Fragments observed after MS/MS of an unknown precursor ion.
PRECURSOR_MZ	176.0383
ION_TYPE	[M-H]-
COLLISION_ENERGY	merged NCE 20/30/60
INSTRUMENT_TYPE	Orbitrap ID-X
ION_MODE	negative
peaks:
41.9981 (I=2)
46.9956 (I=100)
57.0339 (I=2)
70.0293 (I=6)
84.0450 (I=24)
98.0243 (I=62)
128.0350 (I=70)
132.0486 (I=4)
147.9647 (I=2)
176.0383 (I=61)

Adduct [M-H]- -> M = 176.0383 + 1.0073 = 177.0456 Da
Exam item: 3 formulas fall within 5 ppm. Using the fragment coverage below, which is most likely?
C6H11NO3S -2.2 ppm, 99%
C7H4FN5 +2.8 ppm, 0%
C4H5F2N5O -3.6 ppm, 3%
A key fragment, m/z 46.9956, matches CH3S- derived from C6H11NO3S and has no counterpart in C4H5F2N5O.
Consensus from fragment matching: C6H11NO3S (-2.2 ppm error, RDBE 2).
Breaking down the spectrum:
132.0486 C5H10NOS-, loss of carbon dioxide (CO2)
128.0350 C5H6NO3-, loss of methanethiol (CH4S)
98.0243 C4H4NO2-, loss of C2H6OS
84.0450 C4H6NO-, loss of C2H4O2S
70.0293 C3H4NO-, loss of C3H6O2S
46.9956 CH3S-, loss of C5H7NO3
Fragment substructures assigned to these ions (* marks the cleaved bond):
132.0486 *C(CCSC)NC=O
128.0350 *CCC(NC=O)C(=O)O
98.0243 *CC(NC=O)C(*)=O
84.0450 *CCC(*)NC=O
The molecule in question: N-formyl-L-methionine (C6H11NO3S), SMILES CSCCC(NC=O)C(=O)O.
Chemotaxonomic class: Organic acids and derivatives / Carboxylic acids and derivatives
Biological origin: Phaseolus vulgaris, Caenorhabditis elegans
